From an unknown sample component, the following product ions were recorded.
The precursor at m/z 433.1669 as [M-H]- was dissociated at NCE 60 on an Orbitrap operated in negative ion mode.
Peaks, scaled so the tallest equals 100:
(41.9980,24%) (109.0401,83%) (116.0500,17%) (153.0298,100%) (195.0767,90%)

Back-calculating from [M-H]-, 433.1669 + 1.0073 yields a neutral mass of 434.1742 Da.
96 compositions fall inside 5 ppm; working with C24H23FN4O3 (-2.9 ppm; RDBE 15).
My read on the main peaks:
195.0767 C9H11N2O3-, loss of C15H11FN2
153.0298 C6H5N2O3-, loss of C18H17FN2
109.0401 C5H5N2O-, loss of C19H17FN2O2
41.9980 CNO-, loss of C23H22FN3O2; cyanate
Product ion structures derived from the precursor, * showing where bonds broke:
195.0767 *C1NC(=O)NC(C)=C1C(=O)OC(C)C
153.0298 *OC(=O)C1=C(C)NC(=O)NC1*
109.0401 *C1=C(C)NC(=O)NC1*
The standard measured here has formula C24H23FN4O3 and structure CC1=C(C(=O)OC(C)C)C(c2cn(-c3ccccc3)nc2-c2ccc(F)cc2)NC(=O)N1.
